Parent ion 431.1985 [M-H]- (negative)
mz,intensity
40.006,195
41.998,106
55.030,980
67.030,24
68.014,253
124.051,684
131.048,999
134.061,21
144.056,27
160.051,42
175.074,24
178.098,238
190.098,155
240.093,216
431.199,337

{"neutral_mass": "432.2074", "formula": "C24H25FN6O", "precursor_ion": "C24H24FN6O-", "class": "Organoheterocyclic compounds > Benzimidazoles", "groups": "benzene ring, piperidine, imidazole, pyrimidine, aryl fluoride", "name": "Mizolastine", "smiles": "CN(c1nccc(=O)[nH]1)C1CCN(c2nc3ccccc3n2Cc2ccc(F)cc2)CC1", "instrument": "Orbitrap ID-X, MSn scans merged into one pseudo-MS2", "collision_energy": "merged NCE 20/30/40/45/60"}
